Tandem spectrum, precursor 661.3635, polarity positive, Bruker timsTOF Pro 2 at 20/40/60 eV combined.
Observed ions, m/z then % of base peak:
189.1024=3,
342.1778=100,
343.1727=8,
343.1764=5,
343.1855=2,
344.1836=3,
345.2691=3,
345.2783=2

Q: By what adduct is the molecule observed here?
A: [2M+Na]+
Q: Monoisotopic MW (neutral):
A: 319.1871
Q: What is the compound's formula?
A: C15H24F3N3O
Q: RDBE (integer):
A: 4
Q: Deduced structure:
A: O=C(CNCC(F)(F)F)N1CCN(C2CC3CCC2C3)CC1
